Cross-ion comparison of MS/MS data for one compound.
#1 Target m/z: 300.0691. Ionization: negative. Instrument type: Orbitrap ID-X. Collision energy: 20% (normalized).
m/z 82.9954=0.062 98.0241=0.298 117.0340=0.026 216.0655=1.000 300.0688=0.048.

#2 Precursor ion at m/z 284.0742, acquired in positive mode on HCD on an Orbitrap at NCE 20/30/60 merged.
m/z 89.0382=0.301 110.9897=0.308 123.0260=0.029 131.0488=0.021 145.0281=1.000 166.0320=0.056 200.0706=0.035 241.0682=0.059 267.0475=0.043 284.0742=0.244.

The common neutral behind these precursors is 301.0764 from 300.0691 as [M-H]-, 301.0775 from 284.0742 as [M+H-H2O]+.
1. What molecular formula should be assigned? C16H15NO3S
2. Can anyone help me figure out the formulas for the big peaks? from the [M+H-H2O]+ precursor, 267.0475 C16H11O2S+; 166.0320 C8H8NOS+; 145.0281 C9H5O2+; 110.9897 C5H3OS+; 89.0382 C7H5+
3. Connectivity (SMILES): CC(O)(CNC(=O)c1cc2ccccc2o1)c1cccs1
